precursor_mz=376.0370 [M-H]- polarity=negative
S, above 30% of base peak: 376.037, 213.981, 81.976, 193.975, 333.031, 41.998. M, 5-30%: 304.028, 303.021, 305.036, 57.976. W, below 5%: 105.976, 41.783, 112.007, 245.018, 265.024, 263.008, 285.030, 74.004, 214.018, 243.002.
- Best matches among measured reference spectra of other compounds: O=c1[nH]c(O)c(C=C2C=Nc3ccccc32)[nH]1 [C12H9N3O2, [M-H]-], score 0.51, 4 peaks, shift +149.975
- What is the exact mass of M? 377.0446
- Formulas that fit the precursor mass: C17H10F3N3O2S (-0.8 ppm), C10H10F3N9S2 (-2.6 ppm), C10H17ClFN3O7S (-4.5 ppm), C8H9F5N7O3P (+4.8 ppm); 78 CHNOPSFCl formulas within 5 ppm
- Proposed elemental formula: C17H10F3N3O2S
- Give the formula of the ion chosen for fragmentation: C17H9F3N3O2S-
- Proposed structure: O=c1[nH]c(=O)c2sc3nc(Cc4ccccc4)cc(C(F)(F)F)c3c2[nH]1
- Which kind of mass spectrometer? Orbitrap ID-X, MSn scans merged into one pseudo-MS2
- CE: merged NCE 20/40/45/60
